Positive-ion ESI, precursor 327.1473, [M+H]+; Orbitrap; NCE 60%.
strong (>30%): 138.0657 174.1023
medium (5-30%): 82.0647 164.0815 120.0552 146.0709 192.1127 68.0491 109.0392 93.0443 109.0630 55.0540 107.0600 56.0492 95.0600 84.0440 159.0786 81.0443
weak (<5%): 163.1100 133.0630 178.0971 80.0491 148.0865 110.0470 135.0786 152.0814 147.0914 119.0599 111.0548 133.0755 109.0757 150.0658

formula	C14H22N4O3S
groups	alcohol; aniline nitrogen; sulfonamide; piperidine; pyrrolidine; pyrimidine
smiles	O=S(=O)(C1CCN(c2nccc(CO)n2)CC1)N1CCCC1
